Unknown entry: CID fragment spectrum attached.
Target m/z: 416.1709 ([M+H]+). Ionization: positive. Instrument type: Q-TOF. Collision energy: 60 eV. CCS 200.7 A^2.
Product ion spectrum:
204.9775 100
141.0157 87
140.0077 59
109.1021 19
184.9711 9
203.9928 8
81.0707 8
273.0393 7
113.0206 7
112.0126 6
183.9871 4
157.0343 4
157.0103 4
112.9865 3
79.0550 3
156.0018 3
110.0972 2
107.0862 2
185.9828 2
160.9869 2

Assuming [M+H]+, subtracting the adduct gives 416.1709 - 1.0073 = 415.1636 Da for the neutral.
Of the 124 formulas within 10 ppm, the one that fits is C20H27F2NO4S (+1.8 ppm, RDBE 7).
Candidate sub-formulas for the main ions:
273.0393 C12H11F2O3S+, loss of C8H17NO
204.9775 C7H3F2O3S+, loss of C13H25NO
203.9928 C7H4F2NO2S+, loss of C13H24O2
141.0157 C7H3F2O+, loss of C13H25NO3S
140.0077 C7H2F2O+, loss of C13H26NO3S
113.0206 C6H3F2+, loss of C14H25NO4S
112.0126 C6H2F2+, loss of C14H26NO4S
109.1021 C8H13+, loss of C12H15F2NO4S
81.0707 C6H9+, loss of C14H19F2NO4S
Structural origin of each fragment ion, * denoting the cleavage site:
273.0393 *C(=O)c1c(F)ccc(S(=O)(=O)C2CCCC2)c1F
204.9775 *C(=O)c1c(F)ccc(S(*)(=O)=O)c1F
141.0157 *C(=O)c1c(F)ccc(*)c1F
140.0077 *C(=O)c1c(F)ccc(*)c1F
Conclusion: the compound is CC1(C)CC(NC(=O)c2c(F)ccc(S(=O)(=O)C3CCCC3)c2F)C(C)(C)O1, formula C20H27F2NO4S.
